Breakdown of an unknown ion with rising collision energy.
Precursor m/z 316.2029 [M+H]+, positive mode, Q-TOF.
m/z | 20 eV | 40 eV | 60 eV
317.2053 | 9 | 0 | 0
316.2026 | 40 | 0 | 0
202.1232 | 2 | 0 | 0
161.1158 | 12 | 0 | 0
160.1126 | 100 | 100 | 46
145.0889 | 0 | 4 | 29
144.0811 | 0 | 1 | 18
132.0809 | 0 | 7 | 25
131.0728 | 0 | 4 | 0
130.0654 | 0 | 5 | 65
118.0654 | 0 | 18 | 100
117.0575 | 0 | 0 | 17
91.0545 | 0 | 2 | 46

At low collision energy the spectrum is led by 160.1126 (C11H14N+); at high energy, 118.0654 (C8H8N+) takes over.
fragments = 160.1126 C11H14N+, 145.0889 C10H11N+, 144.0811 C10H10N+, 132.0809 C9H10N+, 130.0654 C9H8N+, 118.0654 C8H8N+, 117.0575 C8H7N+, 91.0545 C7H7+
formula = C18H25N3O2
smiles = CC1CCc2ccccc2N1CCC(=O)NC1CCN(C)C1=O
name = 3-(2-methyl-1,2,3,4-tetrahydroquinolin-1-yl)-N-(1-methyl-2-oxopyrrolidin-3-yl)propanamide
